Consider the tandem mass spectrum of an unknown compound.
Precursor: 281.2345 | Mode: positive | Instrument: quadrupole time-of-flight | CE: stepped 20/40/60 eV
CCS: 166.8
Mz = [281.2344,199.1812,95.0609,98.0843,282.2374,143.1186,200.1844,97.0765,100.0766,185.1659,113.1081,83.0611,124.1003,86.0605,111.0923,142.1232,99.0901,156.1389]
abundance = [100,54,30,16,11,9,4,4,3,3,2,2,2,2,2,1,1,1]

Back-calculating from [M+H]+, 281.2345 - 1.0073 yields a neutral mass of 280.2272 Da.
How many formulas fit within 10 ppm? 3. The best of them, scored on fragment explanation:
C12H29FN4O2 -0.8 ppm, 0%
C15H28N4O +3.3 ppm, 89%
C8H25FN10 +8.8 ppm, 13%
Note: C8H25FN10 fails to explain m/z 199.1812, but C15H28N4O accounts for it as C11H23N2O+.
Most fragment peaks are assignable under C15H28N4O, so it is kept (+3.3 ppm, RDBE 4).
Can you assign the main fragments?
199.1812 C11H23N2O+, loss of C4H6N2
185.1659 C10H21N2O+, loss of C5H8N2
143.1186 C7H15N2O+, loss of C8H14N2
100.0766 C5H10NO+, loss of C10H19N3
98.0843 C5H10N2+, loss of C10H19N2O
97.0765 C5H9N2+, loss of C10H20N2O
95.0609 C5H7N2+, loss of C10H22N2O
Structure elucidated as Cn1ccnc1CN1CCN(CC(O)C(C)(C)C)CC1; its formula is C15H28N4O.
